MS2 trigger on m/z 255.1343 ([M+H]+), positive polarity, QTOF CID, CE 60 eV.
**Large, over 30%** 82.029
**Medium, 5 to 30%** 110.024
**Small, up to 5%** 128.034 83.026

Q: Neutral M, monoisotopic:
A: 254.1267
Q: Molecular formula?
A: C12H18N2O4
Q: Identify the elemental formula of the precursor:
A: C12H19N2O4+
Q: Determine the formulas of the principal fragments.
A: 110.024 C5H4NO2+, 82.029 C4H4NO+
Q: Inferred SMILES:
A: Cc1ncoc1C(=O)N(CC(=O)O)CC(C)(C)C
